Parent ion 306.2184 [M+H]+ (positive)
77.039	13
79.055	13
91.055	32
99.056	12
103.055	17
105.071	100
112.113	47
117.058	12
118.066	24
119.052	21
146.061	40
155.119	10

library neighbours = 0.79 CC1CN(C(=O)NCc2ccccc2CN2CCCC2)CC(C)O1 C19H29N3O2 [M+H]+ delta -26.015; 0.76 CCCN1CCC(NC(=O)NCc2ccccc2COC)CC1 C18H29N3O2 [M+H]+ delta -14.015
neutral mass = 305.2103
candidate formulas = C14H28FN3O3 (-1.1 ppm), C17H27N3O2 (+2.6 ppm), C16H32ClNO2 (-3.4 ppm), C12H28ClN7 (+5.4 ppm), C12H25F2N7 (-9.3 ppm); 9 CHNOPSFCl formulas within 10 ppm
formula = C17H27N3O2
fragments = 146.061 C9H8NO+; 118.066 C8H8N+; 112.113 C7H14N+; 105.071 C8H9+; 91.055 C7H7+
diagnostic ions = 91.055 = benzyl/tropylium; 77.039 = phenyl
groups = methoxy; tertiary amine; urea; benzene ring; piperidine
smiles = COCc1ccccc1CNC(=O)NCCN1CCCCC1
instrument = Bruker timsTOF Pro 2
collision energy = 60 eV
ccs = 173.3
